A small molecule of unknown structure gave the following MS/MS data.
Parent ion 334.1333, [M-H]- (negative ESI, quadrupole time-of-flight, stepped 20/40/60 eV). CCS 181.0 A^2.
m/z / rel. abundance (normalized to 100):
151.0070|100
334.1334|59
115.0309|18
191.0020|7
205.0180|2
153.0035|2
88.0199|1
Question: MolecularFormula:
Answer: C17H22ClN3O2
Question: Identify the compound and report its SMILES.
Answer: N#Cc1ccc(NC(=O)CCN2CCCCC2CCO)cc1Cl
